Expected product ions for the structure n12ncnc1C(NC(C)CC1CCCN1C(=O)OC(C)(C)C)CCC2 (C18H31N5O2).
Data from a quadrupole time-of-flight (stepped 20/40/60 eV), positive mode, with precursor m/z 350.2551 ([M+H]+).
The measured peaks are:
Mass,relative abundance
70.0654,19.0
84.0810,7.7
95.0860,2.4
98.0967,40.2
112.1124,14.5
114.0551,7.4
122.0715,14.7
124.0872,9.4
156.1020,4.9
165.1137,3.7
167.1295,8.0
193.1452,6.9
250.2032,100.0
350.2552,10.3
CCS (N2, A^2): 185.0
